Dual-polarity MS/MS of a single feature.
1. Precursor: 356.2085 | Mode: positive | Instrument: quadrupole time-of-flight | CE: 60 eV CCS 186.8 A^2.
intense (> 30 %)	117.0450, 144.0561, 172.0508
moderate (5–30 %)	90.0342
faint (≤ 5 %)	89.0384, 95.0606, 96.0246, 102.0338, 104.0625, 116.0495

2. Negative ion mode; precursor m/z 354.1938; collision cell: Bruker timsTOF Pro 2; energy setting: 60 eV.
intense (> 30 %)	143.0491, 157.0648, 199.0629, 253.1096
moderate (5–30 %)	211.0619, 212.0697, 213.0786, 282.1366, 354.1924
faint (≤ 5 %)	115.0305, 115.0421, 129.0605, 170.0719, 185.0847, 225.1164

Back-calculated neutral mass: 355.2012 from 356.2085 as [M+H]+; 355.2011 from 354.1938 as [M-H]-.
{"formula": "C19H25N5O2", "fragments": "from the [M-H]- precursor, 253.1096 C14H13N4O-; 213.0786 C11H9N4O-; 199.0629 C10H7N4O-; 157.0648 C11H9O-; 143.0491 C10H7O-", "smiles": "CC1CN(C2CCN(C(=O)c3ccc(-c4ncn[nH]4)cc3)CC2)CCO1"}
